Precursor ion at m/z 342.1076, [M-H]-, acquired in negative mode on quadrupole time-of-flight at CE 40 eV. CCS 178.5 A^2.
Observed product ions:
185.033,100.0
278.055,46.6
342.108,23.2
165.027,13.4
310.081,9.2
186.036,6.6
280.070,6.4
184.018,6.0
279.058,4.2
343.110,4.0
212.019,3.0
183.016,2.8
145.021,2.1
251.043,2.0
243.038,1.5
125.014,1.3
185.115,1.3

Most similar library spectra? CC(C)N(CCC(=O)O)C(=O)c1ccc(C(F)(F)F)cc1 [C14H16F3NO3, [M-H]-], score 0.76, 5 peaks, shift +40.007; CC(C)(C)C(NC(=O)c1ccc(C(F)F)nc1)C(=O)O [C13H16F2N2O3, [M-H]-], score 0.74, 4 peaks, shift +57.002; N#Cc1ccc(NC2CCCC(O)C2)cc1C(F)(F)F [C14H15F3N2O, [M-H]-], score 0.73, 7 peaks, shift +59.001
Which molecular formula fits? C15H16F3N3O3
Q: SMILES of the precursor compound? FC(F)(F)c1ccc2[nH]nc(C(=O)N3CC(OC)C(OC)C3)c2c1
Library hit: 3-[(3R,4S)-3,4-dimethoxypyrrolidine-1-carbonyl]-5-(trifluoromethyl)-1H-indazole
